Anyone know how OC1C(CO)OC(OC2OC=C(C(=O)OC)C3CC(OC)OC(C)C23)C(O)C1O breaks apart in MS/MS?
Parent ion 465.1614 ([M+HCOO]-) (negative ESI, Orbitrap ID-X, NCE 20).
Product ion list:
above 30% of base peak:
44.998 [CHO2-] 257.102 [C12H17O6-]
below 5%:
101.024 [C4H5O3-]
